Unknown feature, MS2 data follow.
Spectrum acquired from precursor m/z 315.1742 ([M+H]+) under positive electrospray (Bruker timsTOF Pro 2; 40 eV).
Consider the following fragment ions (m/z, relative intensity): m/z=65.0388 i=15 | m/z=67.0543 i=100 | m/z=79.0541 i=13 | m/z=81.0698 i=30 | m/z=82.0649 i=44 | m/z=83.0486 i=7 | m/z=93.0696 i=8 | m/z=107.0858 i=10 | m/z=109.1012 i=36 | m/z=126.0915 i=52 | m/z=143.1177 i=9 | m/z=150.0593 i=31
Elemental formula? C15H26N2O3S. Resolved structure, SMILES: NC(=O)CC1CCN(S(=O)(=O)CCC2CC2C2CC2)CC1.
